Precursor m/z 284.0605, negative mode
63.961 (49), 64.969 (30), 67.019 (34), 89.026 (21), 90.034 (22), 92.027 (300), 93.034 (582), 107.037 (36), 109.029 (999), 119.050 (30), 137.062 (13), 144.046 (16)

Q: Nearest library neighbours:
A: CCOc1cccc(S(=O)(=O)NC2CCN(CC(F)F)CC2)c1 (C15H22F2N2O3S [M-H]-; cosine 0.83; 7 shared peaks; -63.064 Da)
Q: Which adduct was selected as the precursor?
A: [M-H]-
Q: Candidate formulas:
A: C12H15NO5S (+2.4 ppm), C15H12ClN3O (+3.1 ppm), C10H17F2NO2S2 (+3.2 ppm), C7H16ClN5O3S (+5.4 ppm), C10H12FN5O2S (-6.3 ppm); 33 CHNOPSFCl formulas within 10 ppm
Q: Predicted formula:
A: C12H15NO5S
Q: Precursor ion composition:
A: C12H14NO5S-
Q: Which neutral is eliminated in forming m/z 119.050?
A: C4H7NO4S
Q: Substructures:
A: carboxylic acid; sulfonamide; benzene ring
Q: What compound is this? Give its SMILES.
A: O=S(=O)(c1cccc(OCC)c1)N1CC(C(=O)O)C1
Q: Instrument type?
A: Bruker timsTOF Pro 2
Q: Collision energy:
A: 60 eV
Q: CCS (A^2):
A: 160.5
